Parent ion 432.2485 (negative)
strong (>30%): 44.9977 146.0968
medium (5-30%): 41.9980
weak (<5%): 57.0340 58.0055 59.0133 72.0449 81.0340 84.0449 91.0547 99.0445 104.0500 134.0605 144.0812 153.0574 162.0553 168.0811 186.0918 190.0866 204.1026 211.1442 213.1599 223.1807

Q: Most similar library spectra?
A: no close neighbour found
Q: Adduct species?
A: [M+HCOO]-
Q: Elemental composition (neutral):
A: C22H33N3O3
Q: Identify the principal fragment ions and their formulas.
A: 146.0968 C10H12N-, 91.0547 C7H7-, 41.9980 CNO-
Q: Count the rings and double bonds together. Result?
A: 8
Q: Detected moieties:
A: amide; lactam; secondary amine; benzene ring; piperidine; morpholine
Q: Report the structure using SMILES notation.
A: CC1OCC(=O)N(Cc2ccccc2)C1C(=O)NC1CC(C)(C)NC(C)(C)C1
Q: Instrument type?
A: Orbitrap ID-X
Q: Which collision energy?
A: 60% (normalized)
